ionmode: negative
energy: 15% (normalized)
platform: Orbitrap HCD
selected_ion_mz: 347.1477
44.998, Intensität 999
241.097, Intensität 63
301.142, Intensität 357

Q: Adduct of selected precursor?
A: [M+HCOO]-
Q: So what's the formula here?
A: C14H18N6O2
Q: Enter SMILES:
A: CCn1nccc1CN(CCO)c1ncnc2onc(C)c12
